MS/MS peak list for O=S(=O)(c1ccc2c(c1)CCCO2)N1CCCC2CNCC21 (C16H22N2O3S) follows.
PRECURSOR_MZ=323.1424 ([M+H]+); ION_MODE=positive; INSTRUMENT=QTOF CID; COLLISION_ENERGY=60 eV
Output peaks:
[mass 77.0398 | y 45 / mass 79.0554 | y 46 / mass 80.0505 | y 11 / mass 82.0661 | y 11 / mass 84.0817 | y 19 / mass 91.0551 | y 6 / mass 94.0664 | y 26 / mass 95.0741 | y 9 / mass 96.0819 | y 47 / mass 103.0552 | y 44 / mass 105.0342 | y 36 / mass 105.0710 | y 100 / mass 108.0815 | y 7 / mass 115.0555 | y 7 / mass 133.0656 | y 52 / mass 149.0610 | y 30]
